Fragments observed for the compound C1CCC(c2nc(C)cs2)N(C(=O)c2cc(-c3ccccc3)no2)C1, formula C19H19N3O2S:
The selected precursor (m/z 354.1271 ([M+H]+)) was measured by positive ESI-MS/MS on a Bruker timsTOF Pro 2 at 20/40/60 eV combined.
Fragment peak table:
77.0385 / 22 = C6H5+; 84.0807 / 5 = C5H10N+; 89.0388 / 5; 100.0220 / 8 = C4H6NS+; 112.0221 / 10 = C5H6NS+
116.0499 / 35 = C8H6N+; 137.0300 / 5 = C7H7NS+; 138.0375 / 9 = C7H8NS+; 139.0448 / 5 = C7H9NS+; 144.0450 / 80 = C9H6NO+
166.0692 / 19 = C9H12NS+; 172.0400 / 9 = C10H6NO2+; 193.0802 / 12 = C10H13N2S+; 241.0976 / 16 = C14H13N2O2+; 255.1130 / 4 = C15H15N2O2+
354.1280 / 100 = C19H20N3O2S+
CCS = 187.5
